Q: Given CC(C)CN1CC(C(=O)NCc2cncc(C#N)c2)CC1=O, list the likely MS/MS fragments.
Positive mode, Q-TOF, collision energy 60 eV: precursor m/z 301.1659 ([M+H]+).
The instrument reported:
188.0810 8
170.0734 6
155.0598 6
145.0779 3
143.0600 16
142.0526 4
135.0558 3
134.0715 21
132.0574 3
119.0607 10
117.0456 100
105.0458 12
91.0425 11
90.0347 51
86.0976 40
84.0449 18
Collision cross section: 172.3
